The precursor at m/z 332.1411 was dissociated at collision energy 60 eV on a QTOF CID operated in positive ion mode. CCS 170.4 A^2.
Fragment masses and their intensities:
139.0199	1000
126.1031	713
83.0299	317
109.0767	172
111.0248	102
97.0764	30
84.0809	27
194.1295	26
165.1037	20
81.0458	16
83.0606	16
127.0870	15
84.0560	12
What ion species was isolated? [M+H]+
Give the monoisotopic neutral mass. 331.1332
Give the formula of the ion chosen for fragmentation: C17H19FN3O3+
Which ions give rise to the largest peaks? 139.0199 C7H4FO2+, 126.1031 C6H12N3+, 111.0248 C6H4FO+, 83.0299 C5H4F+
Give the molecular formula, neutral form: C17H18FN3O3
In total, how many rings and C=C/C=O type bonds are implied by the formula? 10
Functional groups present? amide, phenol, benzene ring, piperidine, aryl fluoride
Q: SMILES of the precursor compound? O=C(c1c(O)cccc1F)N1CCCC(c2noc(C3CC3)n2)C1
